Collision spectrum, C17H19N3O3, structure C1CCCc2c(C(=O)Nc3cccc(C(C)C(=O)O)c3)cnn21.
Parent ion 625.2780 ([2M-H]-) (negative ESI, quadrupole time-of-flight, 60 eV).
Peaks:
mz_array: [119.061,120.082,121.077,268.146]
intensity_array: [7,4,77,100]
label: ["C7H7N2-","C8H10N-","C7H9N2-","C16H18N3O-"]
CCS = 239.5
